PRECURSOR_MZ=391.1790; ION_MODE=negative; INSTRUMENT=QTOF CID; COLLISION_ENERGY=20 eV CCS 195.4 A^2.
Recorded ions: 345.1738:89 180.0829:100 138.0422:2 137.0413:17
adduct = [M+HCOO]-
neutral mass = 346.1805
formula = C18H23FN4O2
fragments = 345.1738 C18H22FN4O2-; 180.0829 C10H11FNO-; 137.0413 C8H6FO-
neutral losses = CH2O2 (formic acid from the adduct) to 345.1738
smiles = c1(C2CN(C(=O)NC(C)c3cn(C)nc3C)CCO2)cccc(F)c1
